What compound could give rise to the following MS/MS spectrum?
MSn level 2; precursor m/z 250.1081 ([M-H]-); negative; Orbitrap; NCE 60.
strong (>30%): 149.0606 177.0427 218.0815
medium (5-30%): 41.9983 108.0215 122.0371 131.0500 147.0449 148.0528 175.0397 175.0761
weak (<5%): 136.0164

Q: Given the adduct [M-H]-, what is the neutral mass? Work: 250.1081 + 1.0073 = 251.1154 Da.
Neutral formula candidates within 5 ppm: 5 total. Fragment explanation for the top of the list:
C11H19F2NOS -0.7 ppm, 54%
C13H17NO4 -1.5 ppm, 100%
C8H18ClN5O2 +1.9 ppm, 39%
C7H18N5O3P +2.6 ppm, 65%
C14H18FNS +3.9 ppm, 0%
C13H17NO4 was retained as the molecular formula: -1.5 ppm, RDBE 6, best fragment agreement.
Peak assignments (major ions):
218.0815 C12H12NO3-, loss of methanol (CH4O)
177.0427 C9H7NO3-, loss of C4H9O
149.0606 C9H9O2-, loss of C4H7NO2
148.0528 C9H8O2-, loss of C4H8NO2
131.0500 C9H7O-, loss of C4H9NO3
Which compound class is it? Benzene and substituted derivatives / Benzoic acids and derivatives
Top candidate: Alibendol, C13H17NO4, SMILES C=CCc1cc(OC)c(O)c(C(=O)NCCO)c1
